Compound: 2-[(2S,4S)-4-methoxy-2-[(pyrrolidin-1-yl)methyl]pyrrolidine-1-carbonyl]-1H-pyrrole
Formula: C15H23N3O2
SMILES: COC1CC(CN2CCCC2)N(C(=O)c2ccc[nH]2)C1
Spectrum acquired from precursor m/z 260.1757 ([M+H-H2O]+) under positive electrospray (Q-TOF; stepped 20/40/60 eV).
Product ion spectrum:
30-100%:
164.082, 260.176
5-30%:
95.062, 96.045, 107.061, 108.070, 135.056, 136.087
